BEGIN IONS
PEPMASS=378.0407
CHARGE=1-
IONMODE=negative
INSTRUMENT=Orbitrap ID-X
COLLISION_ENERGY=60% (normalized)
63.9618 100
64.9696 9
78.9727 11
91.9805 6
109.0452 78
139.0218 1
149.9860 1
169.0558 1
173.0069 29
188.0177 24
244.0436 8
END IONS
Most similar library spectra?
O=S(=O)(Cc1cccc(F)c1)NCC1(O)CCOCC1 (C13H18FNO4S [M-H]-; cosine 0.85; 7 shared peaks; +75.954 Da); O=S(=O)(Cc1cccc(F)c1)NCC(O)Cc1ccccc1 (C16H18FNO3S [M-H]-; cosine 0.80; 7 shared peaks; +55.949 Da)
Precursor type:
[M+Cl]-
MONOISOTOPIC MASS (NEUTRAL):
343.0712
Which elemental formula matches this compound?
C15H18FNO3S2
Main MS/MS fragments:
78.9727 HNO2S-, 64.9696 HO2S-, 63.9618 O2S-
Report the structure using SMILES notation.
CC(O)(CNS(=O)(=O)Cc1cccc(F)c1)Cc1ccsc1
